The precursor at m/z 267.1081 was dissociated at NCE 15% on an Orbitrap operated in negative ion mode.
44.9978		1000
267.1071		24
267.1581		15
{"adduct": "[M+HCOO]-", "neutral_mass": "222.1103", "formula": "C9H18O6", "fragments": "44.9978 CHO2-", "rdbe": "1", "class": "Carbohydrates and carbohydrate conjugates", "smiles": "CC(C)OC1OC(CO)C(O)C(O)C1O", "name": "Isopropyl beta-d-glucopyranoside", "reported_from": "Anoectochilus formosanus"}
